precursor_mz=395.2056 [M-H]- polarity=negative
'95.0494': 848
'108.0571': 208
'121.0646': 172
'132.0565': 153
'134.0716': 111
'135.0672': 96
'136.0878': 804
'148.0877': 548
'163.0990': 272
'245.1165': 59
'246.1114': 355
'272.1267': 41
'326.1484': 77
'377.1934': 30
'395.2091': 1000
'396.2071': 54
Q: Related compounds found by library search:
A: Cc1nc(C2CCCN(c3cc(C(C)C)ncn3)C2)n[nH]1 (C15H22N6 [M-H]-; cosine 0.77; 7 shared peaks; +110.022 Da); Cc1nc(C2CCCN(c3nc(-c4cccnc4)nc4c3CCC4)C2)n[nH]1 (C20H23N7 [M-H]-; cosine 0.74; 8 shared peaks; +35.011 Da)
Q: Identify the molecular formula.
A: C20H27F3N4O
Q: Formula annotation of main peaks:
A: 246.1114 C12H15F3NO-, 163.0990 C8H11N4-, 148.0877 C8H10N3-, 136.0878 C7H10N3-, 134.0716 C7H8N3-, 132.0565 C7H6N3-, 108.0571 C5H6N3-, 95.0494 C6H7O-
Q: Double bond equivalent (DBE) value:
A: 8
Q: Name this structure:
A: 3-(5-methyl-1H-1,2,4-triazol-3-yl)-1-[3-(trifluoromethyl)adamantane-1-carbonyl]piperidine
Q: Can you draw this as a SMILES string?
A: C(F)(F)(F)C12CC3CC(CC(C(=O)N4CCCC(c5n[nH]c(C)n5)C4)(C3)C1)C2
Q: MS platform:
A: Bruker timsTOF Pro 2
Q: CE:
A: 60 eV
Q: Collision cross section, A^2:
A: 192.9
